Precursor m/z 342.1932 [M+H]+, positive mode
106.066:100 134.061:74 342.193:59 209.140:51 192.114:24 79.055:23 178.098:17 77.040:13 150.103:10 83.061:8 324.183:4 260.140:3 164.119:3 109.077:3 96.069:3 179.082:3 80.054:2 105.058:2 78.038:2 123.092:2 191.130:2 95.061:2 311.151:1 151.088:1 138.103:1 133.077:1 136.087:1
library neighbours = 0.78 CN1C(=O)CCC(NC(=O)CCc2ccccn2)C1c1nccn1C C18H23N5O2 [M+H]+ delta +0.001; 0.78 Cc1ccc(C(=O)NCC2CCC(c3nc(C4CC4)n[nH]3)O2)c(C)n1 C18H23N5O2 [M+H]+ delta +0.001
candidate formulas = C12H29Cl2N7 (-0.7 ppm), C18H23N5O2 (+2.2 ppm), C17H27NO6 (+6.1 ppm), C12H28ClN5O4 (+8.6 ppm); 32 CHNOPSFCl formulas within 10 ppm
formula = C18H23N5O2
fragments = 209.140 C10H17N4O+, 192.114 C10H14N3O+, 178.098 C9H12N3O+, 150.103 C8H12N3+, 134.061 C8H8NO+, 106.066 C7H8N+, 83.061 C4H7N2+, 77.040 C6H5+
rdbe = 10
groups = amide, lactam, imidazole
smiles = CN1C(=O)CCC(NC(=O)c2cc[nH]c2C2CC2)C1c1nccn1C
instrument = Bruker timsTOF Pro 2
collision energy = stepped 20/40/60 eV
ccs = 183.2
